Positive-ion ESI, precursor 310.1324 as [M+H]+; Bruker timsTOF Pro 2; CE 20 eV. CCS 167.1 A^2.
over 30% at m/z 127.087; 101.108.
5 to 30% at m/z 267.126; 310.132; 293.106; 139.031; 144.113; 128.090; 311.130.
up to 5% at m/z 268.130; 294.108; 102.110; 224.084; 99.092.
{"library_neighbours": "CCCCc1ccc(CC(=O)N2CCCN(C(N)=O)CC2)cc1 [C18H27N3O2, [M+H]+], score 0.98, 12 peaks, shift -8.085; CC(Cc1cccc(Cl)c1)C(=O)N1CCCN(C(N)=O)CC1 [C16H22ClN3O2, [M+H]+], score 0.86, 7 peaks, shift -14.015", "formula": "C15H20ClN3O2", "precursor_ion": "C15H21ClN3O2+", "rdbe": "7", "smiles": "Cc1cccc(CC(=O)N2CCCN(C(N)=O)CC2)c1Cl"}
